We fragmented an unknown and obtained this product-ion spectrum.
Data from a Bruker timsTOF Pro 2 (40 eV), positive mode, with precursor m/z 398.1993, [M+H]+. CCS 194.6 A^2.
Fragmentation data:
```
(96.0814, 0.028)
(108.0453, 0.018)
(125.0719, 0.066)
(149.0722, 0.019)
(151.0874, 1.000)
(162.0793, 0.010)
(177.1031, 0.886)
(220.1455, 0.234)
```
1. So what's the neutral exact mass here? 397.1914
2. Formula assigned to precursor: C21H25FN5O2+
3. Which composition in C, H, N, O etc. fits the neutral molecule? C21H24FN5O2
4. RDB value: 12
5. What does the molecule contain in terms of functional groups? methoxy, tertiary amine, benzene ring, pyridine, piperazine, aryl fluoride
6. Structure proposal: COc1ccnc(N2CCN(C(C)c3nc(-c4ccc(C)c(F)c4)no3)CC2)c1
